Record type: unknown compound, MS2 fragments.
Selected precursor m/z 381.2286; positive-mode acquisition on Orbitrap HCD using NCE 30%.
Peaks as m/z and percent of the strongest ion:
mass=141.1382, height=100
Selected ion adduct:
[M+H]+
What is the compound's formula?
C22H28N4O2
Report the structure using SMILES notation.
O=C(NCc1ccc(Cn2ccccc2=O)cc1)N1CCN2CCCCC2C1
